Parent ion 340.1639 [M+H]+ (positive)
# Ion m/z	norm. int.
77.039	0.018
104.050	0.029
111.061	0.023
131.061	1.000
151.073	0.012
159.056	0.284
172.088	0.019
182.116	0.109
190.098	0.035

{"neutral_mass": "339.1558", "candidate_formulas": "C19H24ClF2N (+0.3 ppm), C17H20F3N3O (+2.3 ppm), C9H19F2N9O3 (-3.7 ppm), C11H22F5N3O3 (-4.4 ppm), C14H24F3N3OS (-7.6 ppm); 42 CHNOPSFCl formulas within 10 ppm", "formula": "C17H20F3N3O", "fragments": "190.098 C10H12N3O+, 182.116 C8H15F3N+, 159.056 C9H7N2O+", "smiles": "CN(C(=O)Cc1n[nH]c2ccccc12)C1CCC(C(F)(F)F)CC1", "instrument": "Bruker timsTOF Pro 2", "collision_energy": "40 eV", "ccs": "180.6"}
